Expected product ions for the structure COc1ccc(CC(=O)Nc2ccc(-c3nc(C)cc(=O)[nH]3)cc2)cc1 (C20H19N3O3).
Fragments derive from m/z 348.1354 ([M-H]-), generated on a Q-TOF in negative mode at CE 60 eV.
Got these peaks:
LARGE: m/z 117.045, 199.075
MEDIUM: m/z 172.064 [C10H8N2O-]
SMALL: m/z 171.080, 198.068 [C11H8N3O-]
